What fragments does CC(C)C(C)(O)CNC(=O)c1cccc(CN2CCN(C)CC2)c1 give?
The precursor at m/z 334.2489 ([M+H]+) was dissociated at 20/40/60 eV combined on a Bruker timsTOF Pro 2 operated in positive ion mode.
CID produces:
334.2492 1.00 C19H32N3O2+
316.2388 0.90 C19H30N3O+
119.0501 0.61 C8H7O+
91.0549 0.35 C7H7+
217.1339 0.32 C13H17N2O+
145.0654 0.18 C10H9O+
146.0620 0.16 C9H8NO+
99.0923 0.12 C5H11N2+
135.0449 0.11
98.0845 0.11 C5H10N2+
